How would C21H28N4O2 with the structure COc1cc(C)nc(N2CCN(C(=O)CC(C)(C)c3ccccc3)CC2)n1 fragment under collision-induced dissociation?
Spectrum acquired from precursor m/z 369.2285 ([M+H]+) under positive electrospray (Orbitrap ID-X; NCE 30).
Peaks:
peakList = {
    119.0855: (42, "C9H11+"),
    166.0976: (13, "C8H12N3O+"),
    209.1400: (100, "C10H17N4O+"),
    369.2285: (6, "C21H29N4O2+")
}
